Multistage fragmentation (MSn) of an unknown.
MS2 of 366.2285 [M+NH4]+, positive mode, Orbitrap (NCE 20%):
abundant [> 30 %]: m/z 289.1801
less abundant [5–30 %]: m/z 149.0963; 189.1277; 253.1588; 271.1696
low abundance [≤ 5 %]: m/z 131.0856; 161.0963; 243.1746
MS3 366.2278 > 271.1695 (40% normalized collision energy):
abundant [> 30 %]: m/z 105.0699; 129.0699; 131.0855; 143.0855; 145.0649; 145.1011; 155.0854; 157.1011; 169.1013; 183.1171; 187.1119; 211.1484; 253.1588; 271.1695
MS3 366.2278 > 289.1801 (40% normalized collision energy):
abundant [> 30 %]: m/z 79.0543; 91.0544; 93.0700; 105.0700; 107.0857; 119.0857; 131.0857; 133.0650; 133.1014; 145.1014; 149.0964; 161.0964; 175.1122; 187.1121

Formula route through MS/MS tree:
C20H32NO5+ -(C2H9NO3)-> C18H23O2+
C20H32NO5+ -(C2H7NO2)-> C18H25O3+
Formula: C20H28O5
Smiles: CCC=CCC1C(=O)C=CC1(CCCCC1CCC(=O)O1)OC(C)=O
